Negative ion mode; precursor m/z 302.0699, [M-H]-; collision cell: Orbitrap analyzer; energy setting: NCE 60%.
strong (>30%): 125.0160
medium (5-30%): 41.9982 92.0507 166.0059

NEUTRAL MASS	303.0775
FORMULA	C15H14ClN3O2
DIAGNOSTIC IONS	41.9982 = cyanate
SMILES	O=C(Cc1ccccc1Cl)NNC(=O)Nc1ccccc1
